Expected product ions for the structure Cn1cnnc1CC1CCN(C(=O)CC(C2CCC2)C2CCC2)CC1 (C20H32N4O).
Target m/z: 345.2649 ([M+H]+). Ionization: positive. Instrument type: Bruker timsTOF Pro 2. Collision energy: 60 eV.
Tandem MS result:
mz,intensity
67.055,3
77.039,3
79.055,11
81.071,18
82.067,5
97.064,8
98.072,9
110.072,35
134.072,3
136.087,15
164.119,100
181.145,20
